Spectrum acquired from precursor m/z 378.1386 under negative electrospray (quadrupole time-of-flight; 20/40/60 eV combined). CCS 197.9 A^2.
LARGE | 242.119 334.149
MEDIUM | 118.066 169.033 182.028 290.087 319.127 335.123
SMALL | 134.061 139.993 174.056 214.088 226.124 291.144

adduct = [M-H]-
formula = C19H25NO5S
smiles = CCS(=O)(=O)c1ccc(C(C)NC(=O)C2(C(=O)O)CC3(CCC3)C2)cc1
